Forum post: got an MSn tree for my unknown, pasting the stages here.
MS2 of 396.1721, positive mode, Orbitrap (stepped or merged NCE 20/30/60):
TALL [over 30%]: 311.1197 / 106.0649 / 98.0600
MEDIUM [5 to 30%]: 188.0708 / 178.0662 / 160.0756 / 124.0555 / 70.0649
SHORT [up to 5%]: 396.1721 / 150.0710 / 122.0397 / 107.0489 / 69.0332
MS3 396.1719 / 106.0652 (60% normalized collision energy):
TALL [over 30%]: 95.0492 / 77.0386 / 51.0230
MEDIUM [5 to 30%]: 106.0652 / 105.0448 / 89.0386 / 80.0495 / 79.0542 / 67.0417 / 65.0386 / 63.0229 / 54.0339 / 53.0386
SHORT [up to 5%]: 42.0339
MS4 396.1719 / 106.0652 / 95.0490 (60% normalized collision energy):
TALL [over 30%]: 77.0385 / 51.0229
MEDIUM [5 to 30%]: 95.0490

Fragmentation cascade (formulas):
C22H23FN3O3+, minus C15H15FN2O3 gives C7H8N+
Q: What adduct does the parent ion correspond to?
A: [M+H]+
Q: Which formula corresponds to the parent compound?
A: C22H22FN3O3
Q: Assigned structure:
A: O=C(Nc1ccc(CN2CCCC2=O)cc1)C1CC(=O)N(c2ccccc2F)C1
